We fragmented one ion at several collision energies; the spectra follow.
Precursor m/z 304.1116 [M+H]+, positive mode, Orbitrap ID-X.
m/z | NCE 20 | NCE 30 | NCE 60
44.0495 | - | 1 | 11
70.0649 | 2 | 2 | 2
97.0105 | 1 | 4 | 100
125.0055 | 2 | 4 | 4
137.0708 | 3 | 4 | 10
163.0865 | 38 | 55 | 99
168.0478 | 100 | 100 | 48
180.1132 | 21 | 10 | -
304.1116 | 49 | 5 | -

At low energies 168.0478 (C8H10NOS+) dominates the spectrum; 97.0105 (C5H5S+) does so at high energies.
Annotated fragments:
180.1132 C9H14N3O+, 168.0478 C8H10NOS+, 163.0865 C9H11N2O+, 137.0708 C7H9N2O+, 97.0105 C5H5S+, 44.0495 C2H6N+
Best-fit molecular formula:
C15H17N3O2S
Structure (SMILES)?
O=C(Cc1cccs1)NCCn1nc2c(cc1=O)CCC2
